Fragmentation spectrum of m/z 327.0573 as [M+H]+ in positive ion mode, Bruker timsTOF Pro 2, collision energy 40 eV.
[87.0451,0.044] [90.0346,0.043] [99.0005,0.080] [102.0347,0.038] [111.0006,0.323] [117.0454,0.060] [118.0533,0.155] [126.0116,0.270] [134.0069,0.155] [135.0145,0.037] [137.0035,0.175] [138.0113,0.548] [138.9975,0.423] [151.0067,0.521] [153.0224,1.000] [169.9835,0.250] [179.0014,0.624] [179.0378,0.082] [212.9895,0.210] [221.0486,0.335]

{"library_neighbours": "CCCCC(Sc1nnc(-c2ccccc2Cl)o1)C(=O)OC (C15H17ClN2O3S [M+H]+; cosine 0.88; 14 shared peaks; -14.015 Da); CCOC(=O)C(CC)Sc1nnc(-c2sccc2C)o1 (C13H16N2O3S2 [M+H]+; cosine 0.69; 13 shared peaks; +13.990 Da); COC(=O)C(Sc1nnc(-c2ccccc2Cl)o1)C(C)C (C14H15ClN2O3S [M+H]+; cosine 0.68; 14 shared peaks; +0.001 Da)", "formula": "C14H15ClN2O3S", "fragments": "212.9895 C8H6ClN2OS+, 179.0014 C8H4ClN2O+, 153.0224 C7H6ClN2+, 151.0067 C7H4ClN2+, 111.0006 C4H3N2S+", "rdbe": "8", "smiles": "S(c1nnc(-c2ccccc2Cl)o1)C(CC)C(=O)OCC"}
